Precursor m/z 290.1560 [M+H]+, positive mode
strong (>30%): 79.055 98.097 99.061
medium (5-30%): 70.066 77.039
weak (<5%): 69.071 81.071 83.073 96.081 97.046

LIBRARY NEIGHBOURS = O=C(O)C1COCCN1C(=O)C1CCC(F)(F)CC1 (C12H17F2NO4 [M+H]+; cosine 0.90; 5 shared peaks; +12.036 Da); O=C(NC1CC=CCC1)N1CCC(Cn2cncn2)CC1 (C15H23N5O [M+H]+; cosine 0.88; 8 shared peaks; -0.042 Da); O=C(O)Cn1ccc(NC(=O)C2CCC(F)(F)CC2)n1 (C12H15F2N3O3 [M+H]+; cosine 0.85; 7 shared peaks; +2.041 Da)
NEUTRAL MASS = 289.1489
FORMULA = C14H21F2NO3
FRAGMENTS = 99.061 C6H8F+; 98.097 C6H12N+; 79.055 C6H7+
SMILES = CC1CCCN(C(=O)C2CCC(F)(F)CC2)C1C(=O)O
INSTRUMENT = Bruker timsTOF Pro 2
COLLISION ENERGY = 60 eV
CCS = 164.6
